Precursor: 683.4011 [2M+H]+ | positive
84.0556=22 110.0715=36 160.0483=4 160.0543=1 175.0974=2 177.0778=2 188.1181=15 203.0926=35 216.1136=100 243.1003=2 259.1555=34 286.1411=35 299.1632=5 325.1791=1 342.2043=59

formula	C17H23N7O
smiles	CCC(C)n1ncc2c(C(=O)NC(C)c3nncn3C)cc(C)nc21
instrument	Bruker timsTOF Pro 2
collision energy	60 eV
ccs	252.6
